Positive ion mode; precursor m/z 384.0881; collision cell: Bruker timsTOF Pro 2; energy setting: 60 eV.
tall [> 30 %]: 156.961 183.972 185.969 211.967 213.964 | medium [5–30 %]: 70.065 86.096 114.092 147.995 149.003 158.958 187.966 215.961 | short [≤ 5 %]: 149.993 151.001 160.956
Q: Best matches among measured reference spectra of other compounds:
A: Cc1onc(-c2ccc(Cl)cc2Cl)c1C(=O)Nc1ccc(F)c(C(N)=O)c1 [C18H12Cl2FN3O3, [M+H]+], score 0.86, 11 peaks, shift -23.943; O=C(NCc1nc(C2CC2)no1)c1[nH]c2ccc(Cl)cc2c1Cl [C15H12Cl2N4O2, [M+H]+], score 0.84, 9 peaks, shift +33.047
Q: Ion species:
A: [M+H]+
Q: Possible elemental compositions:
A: C17H19Cl2N3O3 (+1.2 ppm), C11H20Cl2N7O2P (+3.9 ppm), C16H15F6NOS (+7.8 ppm); 158 CHNOPSFCl formulas within 10 ppm
Q: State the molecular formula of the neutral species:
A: C17H19Cl2N3O3
Q: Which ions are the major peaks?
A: 211.967 C9H4Cl2NO+; 183.972 C8H4Cl2N+; 114.092 C6H12NO+; 86.096 C5H12N+; 70.065 C4H8N+
Q: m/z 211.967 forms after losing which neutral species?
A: C8H16N2O2
Q: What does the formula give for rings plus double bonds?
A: 9
Q: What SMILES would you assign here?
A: Cc1onc(-c2c(Cl)cccc2Cl)c1C(=O)NCC1CN(C)CCO1
Q: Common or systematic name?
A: 3-(2,6-dichlorophenyl)-5-methyl-N-[(4-methylmorpholin-2-yl)methyl]-1,2-oxazole-4-carboxamide
